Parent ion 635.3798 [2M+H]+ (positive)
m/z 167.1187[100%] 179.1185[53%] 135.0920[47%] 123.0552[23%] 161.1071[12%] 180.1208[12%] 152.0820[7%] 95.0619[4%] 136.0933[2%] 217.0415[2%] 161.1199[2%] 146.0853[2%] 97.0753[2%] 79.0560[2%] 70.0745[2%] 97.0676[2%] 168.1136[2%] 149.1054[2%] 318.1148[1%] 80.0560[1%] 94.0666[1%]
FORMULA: C16H23N5O2
FRAGMENTS: 179.1185 C10H15N2O+; 167.1187 C9H15N2O+; 161.1071 C10H13N2+; 135.0920 C8H11N2+; 123.0552 C6H7N2O+
NAME: 4,5-dimethyl-N-{[(2R,3S)-2-(1-methyl-1H-pyrazol-4-yl)oxan-3-yl]methyl}-1H-pyrazole-3-carboxamide
SMILES: Cc1[nH]nc(C(=O)NCC2CCCOC2c2cnn(C)c2)c1C
INSTRUMENT: Bruker timsTOF Pro 2
COLLISION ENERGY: 60 eV
CCS: 255.5
